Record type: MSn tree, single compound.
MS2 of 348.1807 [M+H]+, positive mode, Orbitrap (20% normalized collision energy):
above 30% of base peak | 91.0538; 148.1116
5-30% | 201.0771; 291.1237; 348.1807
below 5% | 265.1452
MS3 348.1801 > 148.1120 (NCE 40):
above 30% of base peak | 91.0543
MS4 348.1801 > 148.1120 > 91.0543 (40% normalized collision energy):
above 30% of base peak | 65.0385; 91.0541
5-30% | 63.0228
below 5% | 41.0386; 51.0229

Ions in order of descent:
C20H22N5O+ -(C10H8N4O)-> C10H14N+ -(C3H7N)-> C7H7+
Question: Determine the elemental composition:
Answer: C20H21N5O
Question: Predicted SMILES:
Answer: O=C(NCc1ccnc(-n2cccn2)c1)N(Cc1ccccc1)C1CC1
